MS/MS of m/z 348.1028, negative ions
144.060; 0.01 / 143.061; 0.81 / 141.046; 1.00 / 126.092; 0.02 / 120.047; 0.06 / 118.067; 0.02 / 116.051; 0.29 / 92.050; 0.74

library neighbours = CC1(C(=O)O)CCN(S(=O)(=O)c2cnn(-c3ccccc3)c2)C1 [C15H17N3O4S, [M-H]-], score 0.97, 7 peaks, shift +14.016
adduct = [M-H]-
formula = C16H19N3O4S
smiles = O=C(O)CC1CCCCN1S(=O)(=O)c1cnn(-c2ccccc2)c1
instrument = Bruker timsTOF Pro 2
collision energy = 60 eV
ccs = 178.3
